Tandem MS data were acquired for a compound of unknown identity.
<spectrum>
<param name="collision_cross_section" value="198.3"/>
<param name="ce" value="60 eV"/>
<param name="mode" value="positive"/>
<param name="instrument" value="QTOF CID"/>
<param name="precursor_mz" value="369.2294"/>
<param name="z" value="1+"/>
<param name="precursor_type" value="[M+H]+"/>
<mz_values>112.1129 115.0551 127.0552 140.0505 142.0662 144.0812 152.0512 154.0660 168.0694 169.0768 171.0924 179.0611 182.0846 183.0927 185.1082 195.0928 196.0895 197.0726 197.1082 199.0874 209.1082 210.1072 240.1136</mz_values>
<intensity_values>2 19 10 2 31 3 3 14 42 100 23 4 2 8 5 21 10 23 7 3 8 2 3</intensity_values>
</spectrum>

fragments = 197.0726 C12H9N2O+, 169.0768 C11H9N2+, 168.0694 C11H8N2+
formula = C21H28N4O2
groups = amide; alcohol; tertiary amine; benzene ring; pyridine; piperazine
smiles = C1CN(CC(C)(C)O)CC(C)N1C(=O)c1ccnc(-c2ccccc2)c1N
